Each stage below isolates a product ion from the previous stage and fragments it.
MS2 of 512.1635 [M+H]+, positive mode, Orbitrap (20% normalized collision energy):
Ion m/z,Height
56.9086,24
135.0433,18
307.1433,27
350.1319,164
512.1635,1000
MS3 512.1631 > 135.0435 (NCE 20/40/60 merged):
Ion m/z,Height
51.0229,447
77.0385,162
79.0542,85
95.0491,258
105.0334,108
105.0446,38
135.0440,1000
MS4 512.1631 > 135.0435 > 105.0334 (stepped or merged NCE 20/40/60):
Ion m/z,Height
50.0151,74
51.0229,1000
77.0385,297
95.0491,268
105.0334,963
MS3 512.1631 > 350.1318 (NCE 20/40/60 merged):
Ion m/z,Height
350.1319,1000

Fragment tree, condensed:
C29H26N3O4S+ -(C21H19N3O2S)-> C8H7O2+ -(CH2O)-> C7H5O+
C29H26N3O4S+ -(C9H6O3)-> C20H20N3OS+
Question: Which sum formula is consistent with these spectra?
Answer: C29H25N3O4S
Question: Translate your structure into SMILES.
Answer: Cc1ccccc1C(=O)N1CCc2cc(-c3nc(NC(=O)Cc4ccc5c(c4)OCO5)sc3C)ccc21
